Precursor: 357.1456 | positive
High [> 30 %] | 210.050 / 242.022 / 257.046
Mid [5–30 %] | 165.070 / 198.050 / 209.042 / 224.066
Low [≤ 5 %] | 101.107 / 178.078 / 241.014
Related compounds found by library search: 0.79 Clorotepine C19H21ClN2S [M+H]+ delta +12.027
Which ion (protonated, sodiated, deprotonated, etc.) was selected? [M+H]+
Neutral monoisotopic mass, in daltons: 356.1381
Formula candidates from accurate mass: C20H24N2S2 (+0.7 ppm), C17H25O6P (-1.5 ppm), C15H16F4N6 (+3.0 ppm); 39 CHNOPSFCl formulas within 5 ppm
What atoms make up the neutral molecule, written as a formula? C20H24N2S2
What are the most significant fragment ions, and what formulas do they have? 257.046 C15H13S2+; 242.022 C14H10S2+; 210.050 C14H10S+
Identify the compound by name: methiothepin
Proposed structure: CSc1ccc2c(c1)C(N1CCN(C)CC1)Cc1ccccc1S2
Which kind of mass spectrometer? Orbitrap ID-X
Collision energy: 60% (normalized)
